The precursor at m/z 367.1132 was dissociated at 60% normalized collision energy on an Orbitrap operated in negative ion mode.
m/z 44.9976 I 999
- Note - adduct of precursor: [M+HCOO]-
- Top-ranked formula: C14H13F3N6
- Proposed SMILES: CN(CCc1ccncc1)c1ccc2nnc(C(F)(F)F)n2n1
